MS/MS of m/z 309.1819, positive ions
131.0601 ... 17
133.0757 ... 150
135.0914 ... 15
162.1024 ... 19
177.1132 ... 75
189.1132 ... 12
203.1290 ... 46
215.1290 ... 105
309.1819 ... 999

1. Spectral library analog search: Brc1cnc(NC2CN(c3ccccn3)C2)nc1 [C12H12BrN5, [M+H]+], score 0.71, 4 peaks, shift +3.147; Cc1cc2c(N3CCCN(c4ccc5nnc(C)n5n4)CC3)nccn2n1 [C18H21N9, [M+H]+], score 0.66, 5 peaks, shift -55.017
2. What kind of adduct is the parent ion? [M+H]+
3. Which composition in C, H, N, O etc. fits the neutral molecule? C17H20N6
4. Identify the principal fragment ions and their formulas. 215.1290 C12H15N4+, 203.1290 C11H15N4+, 177.1132 C9H13N4+, 133.0757 C8H9N2+
5. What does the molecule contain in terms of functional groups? pyridine, pyrazole, pyrimidine
6. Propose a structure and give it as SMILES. Cc1cc(N(C)C2CN(c3ccccn3)C2)n2nc(C)cc2n1
7. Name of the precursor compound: N-{2,5-dimethylpyrazolo[1,5-a]pyrimidin-7-yl}-N-methyl-1-(pyridin-2-yl)azetidin-3-amine
8. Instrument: Orbitrap ID-X
9. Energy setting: 20% (normalized)
